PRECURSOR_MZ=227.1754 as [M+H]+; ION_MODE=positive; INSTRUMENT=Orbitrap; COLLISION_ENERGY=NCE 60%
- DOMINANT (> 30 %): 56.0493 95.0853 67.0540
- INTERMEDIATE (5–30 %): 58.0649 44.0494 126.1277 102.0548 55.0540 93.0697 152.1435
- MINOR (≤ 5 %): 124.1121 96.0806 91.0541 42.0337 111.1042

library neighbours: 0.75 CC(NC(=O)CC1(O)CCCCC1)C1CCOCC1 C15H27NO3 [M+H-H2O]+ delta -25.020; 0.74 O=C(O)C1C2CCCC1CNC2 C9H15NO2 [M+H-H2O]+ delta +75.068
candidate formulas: C12H22N2O2 (0.0 ppm)
formula: C12H22N2O2
fragments: 126.1277 C8H16N+, 102.0548 C4H8NO2+, 95.0853 C7H11+, 67.0540 C5H7+, 58.0649 C3H8N+, 56.0493 C3H6N+, 55.0540 C4H7+, 44.0494 C2H6N+
smiles: CN1CCN(CC(=O)O)C2(CCCCC2)C1
